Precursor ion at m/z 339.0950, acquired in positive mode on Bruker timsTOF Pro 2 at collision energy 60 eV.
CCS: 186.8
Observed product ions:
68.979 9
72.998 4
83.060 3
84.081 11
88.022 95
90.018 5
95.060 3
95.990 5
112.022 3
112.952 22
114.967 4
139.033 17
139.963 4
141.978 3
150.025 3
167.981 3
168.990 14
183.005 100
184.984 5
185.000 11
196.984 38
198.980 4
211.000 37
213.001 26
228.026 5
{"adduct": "[M+H]+", "formula": "C14H18N4O2S2", "smiles": "s1c(C(=O)NC2CCCCNC2=O)cc2sc(N(C)C)nc12", "name": "2-(dimethylamino)-N-(2-oxoazepan-3-yl)thieno[2,3-d][1,3]thiazole-5-carboxamide"}
